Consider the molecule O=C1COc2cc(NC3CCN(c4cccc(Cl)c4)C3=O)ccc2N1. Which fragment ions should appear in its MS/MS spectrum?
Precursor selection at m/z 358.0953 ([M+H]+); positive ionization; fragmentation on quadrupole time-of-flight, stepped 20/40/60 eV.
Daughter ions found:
strong (>30%): 140.027 [C7H7ClN+] 164.059 191.082 [C10H11N2O2+]
medium (5-30%): 135.056 136.064 231.077 [C12H11N2O3+] 358.096 [C18H17ClN3O3+]
weak (<5%): 203.046 [C10H7N2O3+]
